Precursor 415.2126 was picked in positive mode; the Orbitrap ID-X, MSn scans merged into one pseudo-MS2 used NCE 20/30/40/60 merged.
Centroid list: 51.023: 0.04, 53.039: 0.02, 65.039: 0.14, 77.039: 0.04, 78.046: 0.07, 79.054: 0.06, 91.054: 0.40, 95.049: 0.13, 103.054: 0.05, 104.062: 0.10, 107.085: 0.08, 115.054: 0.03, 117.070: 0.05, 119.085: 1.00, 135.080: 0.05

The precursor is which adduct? [M+H-H2O]+. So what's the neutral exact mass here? 432.2148. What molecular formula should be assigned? C24H32O7. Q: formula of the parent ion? C24H31O6+.
